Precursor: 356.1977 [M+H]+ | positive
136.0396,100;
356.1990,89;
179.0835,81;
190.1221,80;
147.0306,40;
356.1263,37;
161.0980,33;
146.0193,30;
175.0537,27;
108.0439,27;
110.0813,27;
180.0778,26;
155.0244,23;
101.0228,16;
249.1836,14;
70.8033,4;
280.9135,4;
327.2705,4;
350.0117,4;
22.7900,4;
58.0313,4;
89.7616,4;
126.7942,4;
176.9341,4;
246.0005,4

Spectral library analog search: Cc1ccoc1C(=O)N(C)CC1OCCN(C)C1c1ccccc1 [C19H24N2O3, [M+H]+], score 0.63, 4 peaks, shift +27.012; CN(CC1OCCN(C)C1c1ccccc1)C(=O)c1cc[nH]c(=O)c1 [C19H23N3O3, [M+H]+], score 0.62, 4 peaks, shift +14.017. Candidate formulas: C15H28F3N3OS (-0.3 ppm), C20H25N3O3 (+2.3 ppm), C18H22FN7 (-4.6 ppm), C16H31ClFNO4 (-6.0 ppm); 43 CHNOPSFCl formulas within 10 ppm. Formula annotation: C20H25N3O3. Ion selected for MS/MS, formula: C20H26N3O3+. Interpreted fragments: 190.1221 C12H16NO+; 179.0835 C9H11N2O2+; 136.0396 C7H6NO2+. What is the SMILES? Cc1cc(O)nc(C(=O)N(C)CC2OCCN(C)C2c2ccccc2)c1. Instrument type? Bruker timsTOF Pro 2. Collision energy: 20/40/60 eV combined. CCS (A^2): 185.5.
